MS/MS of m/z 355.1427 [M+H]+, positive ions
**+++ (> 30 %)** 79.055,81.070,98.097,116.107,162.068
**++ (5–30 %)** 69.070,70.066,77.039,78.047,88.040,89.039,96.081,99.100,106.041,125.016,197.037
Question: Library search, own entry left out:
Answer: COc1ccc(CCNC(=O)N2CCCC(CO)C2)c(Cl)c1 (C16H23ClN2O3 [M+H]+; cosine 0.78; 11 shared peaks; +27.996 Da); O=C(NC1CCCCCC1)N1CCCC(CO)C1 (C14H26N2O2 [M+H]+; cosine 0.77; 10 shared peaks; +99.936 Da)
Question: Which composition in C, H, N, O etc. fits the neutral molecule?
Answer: C17H23ClN2O4
Question: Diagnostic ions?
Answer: 125.016 = chlorobenzyl; 77.039 = phenyl
Question: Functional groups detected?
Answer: alcohol; urea; benzene ring; piperidine; aryl chloride
Question: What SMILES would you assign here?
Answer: O=C(NCCc1cc(Cl)c2c(c1)OCCO2)N1CCCC(CO)C1
Question: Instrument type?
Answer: Bruker timsTOF Pro 2
Question: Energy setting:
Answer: 60 eV
Question: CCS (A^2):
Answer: 172.8
